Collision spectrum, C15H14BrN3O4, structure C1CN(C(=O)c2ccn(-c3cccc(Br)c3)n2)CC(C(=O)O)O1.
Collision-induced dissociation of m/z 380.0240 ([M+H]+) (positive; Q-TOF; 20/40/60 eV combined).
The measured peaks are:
<pre>
(86.061) 2 [C4H8NO+]
(115.043) 7
(142.053) 25 [C9H6N2+]
(143.036) 4 [C6H7O4+]
(248.966) 100 [C10H6BrN2O+]
(334.022) 2 [C14H13BrN3O2+]
(380.024) 31 [C15H15BrN3O4+]
</pre>
